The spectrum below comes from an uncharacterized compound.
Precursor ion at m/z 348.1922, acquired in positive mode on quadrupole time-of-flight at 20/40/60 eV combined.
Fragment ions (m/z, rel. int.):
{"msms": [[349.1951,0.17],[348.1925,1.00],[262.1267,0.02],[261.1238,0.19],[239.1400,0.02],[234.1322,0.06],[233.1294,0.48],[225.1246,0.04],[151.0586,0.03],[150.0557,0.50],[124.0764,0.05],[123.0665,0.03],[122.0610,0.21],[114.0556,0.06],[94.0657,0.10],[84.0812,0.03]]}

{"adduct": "[M+H]+", "neutral_mass": "347.1845", "diagnostic_ions": "84.0812 = tetrahydropyridinium (piperidine type)", "formula": "C18H25N3O4", "rdbe": "8", "groups": "amide, piperidine, morpholine", "smiles": "o1c(C2CC2)nc(C)c1C(=O)N1CCCCC1C(=O)N1CCOCC1"}
